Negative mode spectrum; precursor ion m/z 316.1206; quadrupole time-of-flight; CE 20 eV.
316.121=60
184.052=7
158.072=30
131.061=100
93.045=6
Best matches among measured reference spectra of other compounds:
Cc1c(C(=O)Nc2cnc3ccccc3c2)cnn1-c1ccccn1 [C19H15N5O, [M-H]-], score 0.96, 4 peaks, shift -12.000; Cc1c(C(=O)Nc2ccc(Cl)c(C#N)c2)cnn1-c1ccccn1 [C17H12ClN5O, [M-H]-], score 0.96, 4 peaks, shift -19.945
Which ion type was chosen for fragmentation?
[M-H]-
Exact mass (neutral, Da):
317.1277
Formula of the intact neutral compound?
C18H15N5O
functional_groups:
amide, nitrile, benzene ring, pyridine, pyrazole
State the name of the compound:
N-(3-cyano-2-methylphenyl)-5-methyl-1-(pyridin-2-yl)-1H-pyrazole-4-carboxamide
Molecular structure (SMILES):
Cc1c(C#N)cccc1NC(=O)c1cnn(-c2ccccn2)c1C
